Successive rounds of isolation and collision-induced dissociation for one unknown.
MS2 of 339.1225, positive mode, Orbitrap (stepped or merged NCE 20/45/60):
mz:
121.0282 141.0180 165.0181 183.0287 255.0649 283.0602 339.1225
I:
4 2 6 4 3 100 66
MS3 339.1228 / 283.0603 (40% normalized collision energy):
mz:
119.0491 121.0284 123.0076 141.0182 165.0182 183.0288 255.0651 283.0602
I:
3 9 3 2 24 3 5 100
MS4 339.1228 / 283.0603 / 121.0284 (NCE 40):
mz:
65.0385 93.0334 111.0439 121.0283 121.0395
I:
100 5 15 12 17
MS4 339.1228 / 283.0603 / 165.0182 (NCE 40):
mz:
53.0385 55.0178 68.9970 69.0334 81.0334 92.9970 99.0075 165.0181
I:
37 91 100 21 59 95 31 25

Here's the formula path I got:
C20H19O5+, minus C4H8 gives C16H11O5+
Which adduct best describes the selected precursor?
[M+H]+
Q: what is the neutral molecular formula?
C20H18O5
To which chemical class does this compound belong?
Isoflavonoids
npclassifier:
Shikimates and Phenylpropanoids / Isoflavonoids / Isoflavones
Report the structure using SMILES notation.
CC1(C)CCc2c(cc3occ(-c4ccc(O)cc4)c(=O)c3c2O)O1
Which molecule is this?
Dihydroalpinumisoflavone
